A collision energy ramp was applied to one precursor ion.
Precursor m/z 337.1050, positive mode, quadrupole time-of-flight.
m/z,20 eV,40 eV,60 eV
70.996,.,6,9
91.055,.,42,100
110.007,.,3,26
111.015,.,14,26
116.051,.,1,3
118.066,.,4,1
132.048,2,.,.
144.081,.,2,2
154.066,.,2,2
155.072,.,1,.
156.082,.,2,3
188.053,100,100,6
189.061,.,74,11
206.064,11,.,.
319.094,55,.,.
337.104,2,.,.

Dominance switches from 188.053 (C11H10NS+) to 91.055 (C7H7+) across the collision energy range.
adduct: [M+H]+
formula: C16H20N2O2S2
smiles: CCCNC(=O)CS(=O)Cc1csc(Cc2ccccc2)n1
